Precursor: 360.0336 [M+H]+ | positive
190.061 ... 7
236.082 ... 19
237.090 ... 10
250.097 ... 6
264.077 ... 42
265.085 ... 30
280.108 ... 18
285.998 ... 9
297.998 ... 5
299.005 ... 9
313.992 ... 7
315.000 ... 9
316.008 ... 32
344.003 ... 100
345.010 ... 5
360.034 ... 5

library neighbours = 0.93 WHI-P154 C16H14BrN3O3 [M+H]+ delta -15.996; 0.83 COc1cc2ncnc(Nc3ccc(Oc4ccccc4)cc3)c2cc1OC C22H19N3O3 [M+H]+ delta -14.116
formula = C16H14BrN3O2
fragments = 344.003 C15H11BrN3O2+; 316.008 C14H11BrN3O+; 285.998 C13H9BrN3+; 280.108 C16H14N3O2+; 265.085 C15H11N3O2+; 264.077 C15H10N3O2+; 236.082 C14H10N3O+; 190.061 C9H8N3O2+
neutral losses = BrH (hydrogen bromide) to 280.108
rdbe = 11
class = Diazanaphthalenes / Benzodiazines
smiles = COc1cc2ncnc(Nc3cccc(Br)c3)c2cc1OC
instrument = Orbitrap ID-X
collision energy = NCE 60%
